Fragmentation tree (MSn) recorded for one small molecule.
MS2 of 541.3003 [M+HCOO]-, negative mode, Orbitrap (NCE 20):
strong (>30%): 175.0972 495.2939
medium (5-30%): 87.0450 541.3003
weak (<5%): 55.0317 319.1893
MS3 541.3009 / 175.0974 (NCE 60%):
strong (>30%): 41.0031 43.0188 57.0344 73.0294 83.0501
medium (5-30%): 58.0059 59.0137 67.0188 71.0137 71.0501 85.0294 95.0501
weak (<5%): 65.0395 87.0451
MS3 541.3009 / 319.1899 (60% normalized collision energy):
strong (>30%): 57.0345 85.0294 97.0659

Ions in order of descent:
C28H45O10-, minus C20H30O6 gives C8H15O4-
C28H45O10-, minus C9H18O6 gives C19H27O4-
1. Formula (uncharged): C27H44O8
2. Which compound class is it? Steroids and steroid derivatives / Bile acids, alcohols and derivatives
3. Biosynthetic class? Terpenoids; Steroids; Ecdysteroids
4. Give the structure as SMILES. CC(O)(CO)CCC(O)C(C)(O)C1CCC2(O)C3=CC(=O)C4CC(O)C(O)CC4(C)C3CCC12C
